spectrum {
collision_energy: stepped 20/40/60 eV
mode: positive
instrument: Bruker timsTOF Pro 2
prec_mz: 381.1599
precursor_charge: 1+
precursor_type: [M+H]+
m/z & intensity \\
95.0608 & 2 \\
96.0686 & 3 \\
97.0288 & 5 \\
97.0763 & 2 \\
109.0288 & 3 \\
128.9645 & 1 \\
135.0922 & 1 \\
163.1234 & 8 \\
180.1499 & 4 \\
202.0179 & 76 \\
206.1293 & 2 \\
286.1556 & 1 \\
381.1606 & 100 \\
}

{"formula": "C17H24N4O4S", "smiles": "CNS(=O)(=O)c1cc(C(=O)N2CCC(Cc3nccn3C)CC2)c(C)o1", "name": "N,5-dimethyl-4-{4-[(1-methyl-1H-imidazol-2-yl)methyl]piperidine-1-carbonyl}furan-2-sulfonamide"}
